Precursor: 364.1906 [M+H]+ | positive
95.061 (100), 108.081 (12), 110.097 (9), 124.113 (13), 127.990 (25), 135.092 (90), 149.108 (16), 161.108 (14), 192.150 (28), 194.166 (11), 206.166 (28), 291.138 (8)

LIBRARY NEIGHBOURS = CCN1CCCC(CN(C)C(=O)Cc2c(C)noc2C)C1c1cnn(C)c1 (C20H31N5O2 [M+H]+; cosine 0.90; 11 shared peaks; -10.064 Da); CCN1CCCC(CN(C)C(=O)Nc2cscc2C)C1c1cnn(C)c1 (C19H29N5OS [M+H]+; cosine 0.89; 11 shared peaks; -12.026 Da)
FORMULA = C18H26ClN5O
SMILES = CCN1CCCC(CN(C)C(=O)c2cc(Cl)c[nH]2)C1c1cnn(C)c1
INSTRUMENT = Bruker timsTOF Pro 2
COLLISION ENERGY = 40 eV
CCS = 188.0
